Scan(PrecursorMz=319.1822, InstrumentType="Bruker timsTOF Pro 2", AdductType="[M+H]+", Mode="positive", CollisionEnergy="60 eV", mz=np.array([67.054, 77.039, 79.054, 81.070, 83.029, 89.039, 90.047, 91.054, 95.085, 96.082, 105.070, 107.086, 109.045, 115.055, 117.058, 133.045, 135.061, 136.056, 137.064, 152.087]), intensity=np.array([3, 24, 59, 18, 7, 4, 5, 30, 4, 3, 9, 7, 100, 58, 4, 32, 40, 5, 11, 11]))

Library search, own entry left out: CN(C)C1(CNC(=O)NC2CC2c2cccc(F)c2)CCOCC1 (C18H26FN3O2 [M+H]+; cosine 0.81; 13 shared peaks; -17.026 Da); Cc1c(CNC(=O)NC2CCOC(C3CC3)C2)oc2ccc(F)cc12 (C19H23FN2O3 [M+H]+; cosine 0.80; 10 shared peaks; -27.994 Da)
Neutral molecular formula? C18H23FN2O2
Proper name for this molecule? 3-[2-(3-fluorophenyl)cyclopropyl]-1-(octahydro-1-benzofuran-4-yl)urea
Canonical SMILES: O=C(NC1CC1c1cccc(F)c1)NC1CCCC2OCCC12
